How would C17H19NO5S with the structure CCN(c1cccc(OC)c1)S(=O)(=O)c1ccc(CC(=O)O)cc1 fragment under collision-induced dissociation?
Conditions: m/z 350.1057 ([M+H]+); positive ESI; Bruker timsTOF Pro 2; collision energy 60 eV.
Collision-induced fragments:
Big peaks [30-100%]: [136.0765 [C8H10NO+]]
Mid-size peaks [5-30%]: [108.0579 [C7H8O+], 121.0533 [C7H7NO+]]
Small peaks [0-5%]: [93.0581 [C6H7N+], 77.0388 [C6H5+], 150.0917 [C9H12NO+]]
